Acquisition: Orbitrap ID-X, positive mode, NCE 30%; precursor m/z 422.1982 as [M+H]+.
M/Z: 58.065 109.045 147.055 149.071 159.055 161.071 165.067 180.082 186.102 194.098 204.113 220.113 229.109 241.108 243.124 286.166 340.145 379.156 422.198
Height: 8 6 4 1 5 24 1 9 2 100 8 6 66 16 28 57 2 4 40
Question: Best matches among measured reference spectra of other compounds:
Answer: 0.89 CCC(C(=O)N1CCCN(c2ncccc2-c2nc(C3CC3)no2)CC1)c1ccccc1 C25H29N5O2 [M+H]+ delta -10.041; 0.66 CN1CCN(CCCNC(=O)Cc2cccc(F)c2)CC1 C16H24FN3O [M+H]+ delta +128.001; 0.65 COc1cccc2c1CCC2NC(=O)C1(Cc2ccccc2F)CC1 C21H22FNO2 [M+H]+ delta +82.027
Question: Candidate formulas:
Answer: C19H29F2NO7 (-0.7 ppm), C23H24FN5O2 (-1.1 ppm), C14H30ClF2N5O5 (+1.4 ppm), C15H26ClF2N9O (-1.8 ppm), C18H32F5NS2 (+3.1 ppm); 58 CHNOPSFCl formulas within 5 ppm
Question: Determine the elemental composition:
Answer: C23H24FN5O2
Question: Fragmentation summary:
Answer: 286.166 C15H20N5O+; 243.124 C13H15N4O+; 241.108 C13H13N4O+; 229.109 C12H13N4O+; 194.098 C11H13FNO+
Question: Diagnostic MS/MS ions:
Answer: 109.045 = fluorobenzyl
Question: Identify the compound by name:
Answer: 1-{4-[3-(3-CYCLOPROPYL-1,2,4-OXADIAZOL-5-YL)PYRIDIN-2-YL]-1,4-DIAZEPAN-1-YL}-2-(4-FLUOROPHENYL)ETHAN-1-ONE
Question: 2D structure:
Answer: O=C(Cc1ccc(F)cc1)N1CCCN(c2ncccc2-c2nc(C3CC3)no2)CC1
